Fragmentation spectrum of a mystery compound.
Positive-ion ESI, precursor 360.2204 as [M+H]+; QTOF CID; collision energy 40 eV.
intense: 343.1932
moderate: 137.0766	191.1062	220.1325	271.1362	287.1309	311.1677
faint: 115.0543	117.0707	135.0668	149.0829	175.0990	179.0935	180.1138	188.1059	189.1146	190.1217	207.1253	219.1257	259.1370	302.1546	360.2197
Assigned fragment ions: 343.1932 C19H24FN4O+, 311.1677 C18H20FN4+, 287.1309 C15H16FN4O+, 271.1362 C15H16FN4+, 220.1325 C11H16N4O+. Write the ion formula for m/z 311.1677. C18H20FN4+. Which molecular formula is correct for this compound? C19H26FN5O. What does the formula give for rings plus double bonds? 9. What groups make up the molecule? methoxy; primary amine; benzene ring; pyrrolidine; pyrimidine; aryl fluoride. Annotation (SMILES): N(CCc1ccc(F)cc1C)c1cc(N2CC(OC)CC2CN)ncn1.
